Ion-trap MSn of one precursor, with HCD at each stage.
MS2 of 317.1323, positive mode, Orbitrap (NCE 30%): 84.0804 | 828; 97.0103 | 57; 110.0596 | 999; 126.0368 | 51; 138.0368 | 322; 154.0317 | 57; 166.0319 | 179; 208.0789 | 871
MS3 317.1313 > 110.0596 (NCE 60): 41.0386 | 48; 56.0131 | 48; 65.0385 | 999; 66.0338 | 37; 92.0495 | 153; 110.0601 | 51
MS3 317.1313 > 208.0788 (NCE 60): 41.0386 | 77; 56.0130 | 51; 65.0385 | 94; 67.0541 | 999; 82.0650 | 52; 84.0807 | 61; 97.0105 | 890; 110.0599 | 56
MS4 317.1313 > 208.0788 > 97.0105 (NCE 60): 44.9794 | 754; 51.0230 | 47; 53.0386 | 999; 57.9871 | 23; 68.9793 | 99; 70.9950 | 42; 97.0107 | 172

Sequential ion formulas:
C17H21N2O2S+ -(C11H13NOS)-> C6H8NO+
C17H21N2O2S+ -(C6H7NO)-> C11H14NOS+ -(C6H9NO)-> C5H5S+
Question: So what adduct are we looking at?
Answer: [M+H]+
Question: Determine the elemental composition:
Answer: C17H20N2O2S
Question: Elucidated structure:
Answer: Cc1cccc(OC2CCN(C(=O)Cc3cccs3)CC2)n1
